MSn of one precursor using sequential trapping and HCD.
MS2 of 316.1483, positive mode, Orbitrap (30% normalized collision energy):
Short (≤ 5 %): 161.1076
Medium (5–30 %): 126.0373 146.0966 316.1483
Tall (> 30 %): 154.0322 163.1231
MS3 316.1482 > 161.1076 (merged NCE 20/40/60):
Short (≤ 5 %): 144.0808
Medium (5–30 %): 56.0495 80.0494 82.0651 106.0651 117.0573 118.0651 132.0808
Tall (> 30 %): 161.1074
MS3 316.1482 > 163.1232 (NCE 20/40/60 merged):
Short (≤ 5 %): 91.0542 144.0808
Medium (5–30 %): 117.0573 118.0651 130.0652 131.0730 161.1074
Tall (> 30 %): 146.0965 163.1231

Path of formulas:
C17H22N3OS+ -(C7H9NOS)-> C10H13N2+
C17H22N3OS+ -(C7H7NOS)-> C10H15N2+
Precursor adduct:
[M+H]+
Deduce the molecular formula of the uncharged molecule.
C17H21N3OS
Which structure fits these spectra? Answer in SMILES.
CCc1nc(CC(=O)N2CCC(c3ccccn3)CC2)cs1
